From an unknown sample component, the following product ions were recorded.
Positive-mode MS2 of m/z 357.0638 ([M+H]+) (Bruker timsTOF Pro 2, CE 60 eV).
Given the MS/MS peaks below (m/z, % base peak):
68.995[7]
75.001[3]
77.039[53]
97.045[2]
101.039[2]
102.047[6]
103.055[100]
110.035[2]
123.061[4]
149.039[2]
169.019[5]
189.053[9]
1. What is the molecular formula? C14H11F3N4O2S
2. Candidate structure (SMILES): CC(Nc1nnc(-c2ccon2)s1)c1ccc(OC(F)(F)F)cc1
